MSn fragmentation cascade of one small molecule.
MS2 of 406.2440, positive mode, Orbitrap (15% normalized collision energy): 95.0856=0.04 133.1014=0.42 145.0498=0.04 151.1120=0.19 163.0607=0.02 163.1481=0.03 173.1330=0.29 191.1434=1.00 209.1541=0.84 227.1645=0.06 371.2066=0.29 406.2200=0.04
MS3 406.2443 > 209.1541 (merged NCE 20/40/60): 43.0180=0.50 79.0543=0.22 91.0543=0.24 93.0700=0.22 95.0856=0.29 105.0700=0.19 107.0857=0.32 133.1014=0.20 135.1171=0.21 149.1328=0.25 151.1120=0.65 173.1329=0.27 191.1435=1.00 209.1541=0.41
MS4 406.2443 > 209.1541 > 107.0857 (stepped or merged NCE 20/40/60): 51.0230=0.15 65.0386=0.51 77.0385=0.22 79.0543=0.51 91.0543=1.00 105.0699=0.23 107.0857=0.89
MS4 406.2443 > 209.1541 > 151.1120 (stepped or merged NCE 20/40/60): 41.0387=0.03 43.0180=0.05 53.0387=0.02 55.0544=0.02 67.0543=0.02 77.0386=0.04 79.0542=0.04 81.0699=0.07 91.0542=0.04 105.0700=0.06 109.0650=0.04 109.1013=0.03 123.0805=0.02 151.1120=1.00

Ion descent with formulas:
C19H36NO8+ -(C6H15NO6)-> C13H21O2+ -(C5H10O2)-> C8H11+
C19H36NO8+ -(C6H15NO6)-> C13H21O2+ -(C3H6O)-> C10H15O+
{"adduct": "[M+NH4]+", "formula": "C19H32O8", "smiles": "CC(=O)CCC1=C(C)C(OC2OC(CO)C(O)C(O)C2O)C(O)CC1(C)C"}
